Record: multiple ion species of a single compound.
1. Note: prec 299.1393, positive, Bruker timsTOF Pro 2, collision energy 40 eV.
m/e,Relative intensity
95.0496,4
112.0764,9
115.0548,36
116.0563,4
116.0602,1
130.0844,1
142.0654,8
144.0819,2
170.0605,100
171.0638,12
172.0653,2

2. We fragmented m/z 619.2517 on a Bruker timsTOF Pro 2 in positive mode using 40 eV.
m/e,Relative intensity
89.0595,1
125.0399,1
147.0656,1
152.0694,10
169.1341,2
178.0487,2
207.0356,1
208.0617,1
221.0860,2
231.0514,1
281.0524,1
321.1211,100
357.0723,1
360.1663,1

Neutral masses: 298.1320 from 299.1393 as [M+H]+; 298.1312 from 619.2517 as [2M+Na]+.
Formula	C17H18N2O3
Fragments	from the [M+H]+ precursor, 170.0605 C11H8NO+; 142.0654 C10H8N+; 112.0764 C6H10NO+; 95.0496 C6H7O+
Smiles	C(=O)(NC1CCCC1C(=O)O)c1ccc(-c2ccccc2)[nH]1
